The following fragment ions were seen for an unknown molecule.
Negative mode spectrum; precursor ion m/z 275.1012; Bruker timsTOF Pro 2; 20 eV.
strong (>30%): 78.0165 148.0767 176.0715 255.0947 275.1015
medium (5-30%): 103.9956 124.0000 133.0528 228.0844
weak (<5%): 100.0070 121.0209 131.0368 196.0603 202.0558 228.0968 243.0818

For [M-H]- the neutral molecule weighs 275.1012 + 1.0073 = 276.1085.
How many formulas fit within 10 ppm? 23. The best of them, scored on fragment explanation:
C12H15F3N2O2 -0.3 ppm, 100%
C7H16ClF3N6 +2.8 ppm, 90%
C7H18F2N4O3S +6.2 ppm, 93%
Note: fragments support C12H15F3N2O2 best. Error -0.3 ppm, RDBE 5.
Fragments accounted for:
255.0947 C12H13F2N2O2-, loss of hydrogen fluoride (FH)
228.0844 C11H12F2NO2-, loss of CH2FN
176.0715 C10H10NO2-, loss of C2H4F3N
148.0767 C9H10NO-, loss of C3H4F3NO
133.0528 C8H7NO-, loss of C4H7F3NO
103.9956 C3F2NO-, loss of C9H14FNO
78.0165 C2H2F2N-, loss of C10H12FNO2
Q: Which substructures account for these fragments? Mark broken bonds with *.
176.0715 *C(=O)NCc1ccccc1COC
148.0767 *NCc1ccccc1COC
133.0528 *C(=O)NCc1ccccc1*
Spectrum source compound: COCc1ccccc1CNC(=O)NCC(F)(F)F, C12H15F3N2O2.
